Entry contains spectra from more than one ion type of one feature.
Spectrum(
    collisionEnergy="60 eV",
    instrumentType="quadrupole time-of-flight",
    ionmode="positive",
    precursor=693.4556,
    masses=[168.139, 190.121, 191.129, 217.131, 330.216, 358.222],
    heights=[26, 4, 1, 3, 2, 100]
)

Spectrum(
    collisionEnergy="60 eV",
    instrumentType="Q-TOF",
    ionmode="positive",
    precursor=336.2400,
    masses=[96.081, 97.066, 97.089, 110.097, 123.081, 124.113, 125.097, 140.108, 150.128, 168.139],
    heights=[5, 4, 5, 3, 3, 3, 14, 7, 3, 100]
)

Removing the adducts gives 335.2332 from 693.4556 as [2M+Na]+, 335.2327 from 336.2400 as [M+H]+.
{"formula": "C17H29N5O2", "fragments": "from the [2M+Na]+ precursor, 358.222 C17H29N5NaO2+; 190.121 C10H17NNaO+; 168.139 C10H18NO+", "smiles": "C1CCC2(CCCN(Cc3nnnn3CC3CCOCC3)C2)OC1"}
